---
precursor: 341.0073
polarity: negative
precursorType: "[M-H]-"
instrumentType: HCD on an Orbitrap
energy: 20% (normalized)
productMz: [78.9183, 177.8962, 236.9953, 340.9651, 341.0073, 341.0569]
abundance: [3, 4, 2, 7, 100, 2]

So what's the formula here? C12H15BrN4OS. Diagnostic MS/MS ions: 78.9183 = bromide. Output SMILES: Brc1cc2ncnc(NCCN3CCOCC3)c2s1.
